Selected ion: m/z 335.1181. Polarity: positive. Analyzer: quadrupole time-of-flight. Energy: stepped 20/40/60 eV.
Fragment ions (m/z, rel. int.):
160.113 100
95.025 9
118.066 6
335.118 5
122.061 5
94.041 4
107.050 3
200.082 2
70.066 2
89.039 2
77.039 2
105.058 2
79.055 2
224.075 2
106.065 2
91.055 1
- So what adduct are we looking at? [M+H]+
- Deduce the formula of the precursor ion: C15H19N4O3S+
- Fragment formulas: 118.066 C8H8N+; 95.025 C4H3N2O+; 94.041 C4H4N3+
- Which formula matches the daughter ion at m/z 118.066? C8H8N+
- Molecular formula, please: C15H18N4O3S
- What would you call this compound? N-{[4-(pyrrolidine-1-sulfonyl)phenyl]methyl}-1H-pyrazole-3-carboxamide
- Assigned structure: O=C(NCc1ccc(S(=O)(=O)N2CCCC2)cc1)c1cc[nH]n1
